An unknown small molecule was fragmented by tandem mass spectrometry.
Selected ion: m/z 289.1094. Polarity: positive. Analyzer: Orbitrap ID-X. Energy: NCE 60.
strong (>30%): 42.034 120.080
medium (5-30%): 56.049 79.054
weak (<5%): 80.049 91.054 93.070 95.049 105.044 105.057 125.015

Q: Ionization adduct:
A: [M+H-H2O]+
Q: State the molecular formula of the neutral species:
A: C16H19ClN2O2
Q: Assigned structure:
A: C(=O)(Cc1ccccc1Cl)NCCC(O)c1cccn1C
